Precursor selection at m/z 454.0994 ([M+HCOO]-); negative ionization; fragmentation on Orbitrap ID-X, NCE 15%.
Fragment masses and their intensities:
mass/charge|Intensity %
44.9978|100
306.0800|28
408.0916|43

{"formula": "C19H18ClF2N3O3", "precursor_ion": "C20H19ClF2N3O5-", "fragments": "408.0916 C19H17ClF2N3O3-; 44.9978 CHO2-", "rdbe": "11", "groups": "carboxylic acid; primary amine; aniline nitrogen; benzene ring; pyridine; pyrrolidine; aryl fluoride", "smiles": "NC1CN(c2c(F)cc3c(=O)c(C(=O)O)cn(C4CC4F)c3c2Cl)CC12CC2", "name": "Sitafloxacin"}
